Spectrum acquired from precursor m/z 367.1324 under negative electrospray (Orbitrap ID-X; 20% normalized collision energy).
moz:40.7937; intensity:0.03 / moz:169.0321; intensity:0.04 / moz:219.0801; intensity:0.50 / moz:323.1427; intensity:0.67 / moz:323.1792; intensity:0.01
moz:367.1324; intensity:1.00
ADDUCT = [M-H]-
CANDIDATE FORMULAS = C15H21ClF4N4 (+1.6 ppm), C17H24N2O5S (-2.5 ppm), C9H23ClF2N6O5 (+2.8 ppm); 49 CHNOPSFCl formulas within 5 ppm
FORMULA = C17H24N2O5S
SMILES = Cc1cc(S(=O)(=O)N2CCC3OCCN(C)C3C2)cc(C(=O)O)c1C
